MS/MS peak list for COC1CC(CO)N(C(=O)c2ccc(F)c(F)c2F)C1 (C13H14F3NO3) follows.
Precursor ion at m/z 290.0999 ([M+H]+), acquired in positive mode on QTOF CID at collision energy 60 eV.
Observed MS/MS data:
+++ [30-100%]: 81.0138,131.0110 [C6H2F3+],159.0099
+ [0-5%]: 129.0153,145.0268
Ion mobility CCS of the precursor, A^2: 157.8
